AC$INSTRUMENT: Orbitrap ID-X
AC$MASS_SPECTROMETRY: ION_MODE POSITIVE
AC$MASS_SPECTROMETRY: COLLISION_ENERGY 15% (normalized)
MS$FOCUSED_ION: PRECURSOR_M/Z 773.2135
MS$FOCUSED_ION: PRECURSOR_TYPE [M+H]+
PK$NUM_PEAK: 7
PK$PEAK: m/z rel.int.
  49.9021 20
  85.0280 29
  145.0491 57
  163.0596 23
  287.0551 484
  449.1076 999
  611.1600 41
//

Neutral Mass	772.2062
Neutral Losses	C6H10O5 (an anhydrohexose) to 611.1600
Formula	C33H40O21
Class	Phenylpropanoids and polyketides / Flavonoids
Np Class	Shikimates and Phenylpropanoids > Flavonoids
Groups	phenol, alcohol, glycoside, benzene ring
Name	Kaempferol 3-sophoroside-7-glucoside
Smiles	O=c1c(OC2OC(CO)C(O)C(O)C2OC2OC(CO)C(O)C(O)C2O)c(-c2ccc(O)cc2)oc2cc(OC3OC(CO)C(O)C(O)C3O)cc(O)c12
Reported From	Equisetum ramosissimum, Crocus sativus, Brassica napus, among others
